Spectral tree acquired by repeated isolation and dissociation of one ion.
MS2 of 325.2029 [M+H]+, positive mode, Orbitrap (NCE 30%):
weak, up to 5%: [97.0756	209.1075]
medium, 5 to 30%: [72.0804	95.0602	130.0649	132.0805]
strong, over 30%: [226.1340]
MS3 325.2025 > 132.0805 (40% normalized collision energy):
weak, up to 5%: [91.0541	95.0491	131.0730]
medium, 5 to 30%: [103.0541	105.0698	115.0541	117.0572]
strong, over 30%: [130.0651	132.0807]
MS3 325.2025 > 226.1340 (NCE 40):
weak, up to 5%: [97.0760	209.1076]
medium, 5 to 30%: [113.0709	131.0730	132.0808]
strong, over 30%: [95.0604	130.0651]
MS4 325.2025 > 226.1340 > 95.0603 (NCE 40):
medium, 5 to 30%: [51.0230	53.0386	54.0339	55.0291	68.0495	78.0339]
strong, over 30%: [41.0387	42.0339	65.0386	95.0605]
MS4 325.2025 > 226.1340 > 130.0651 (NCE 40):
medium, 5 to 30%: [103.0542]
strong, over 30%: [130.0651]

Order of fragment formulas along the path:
C19H25N4O+ -(C10H15N3O)-> C9H10N+
C19H25N4O+ -(C5H9NO)-> C14H16N3+ -(C9H9N)-> C5H7N2+
C19H25N4O+ -(C5H9NO)-> C14H16N3+ -(C5H8N2)-> C9H8N+
Formula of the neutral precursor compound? C19H24N4O
Give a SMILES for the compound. Cc1cc(CN2Cc3ccccc3CC2C(=O)N2CCCC2)n[nH]1
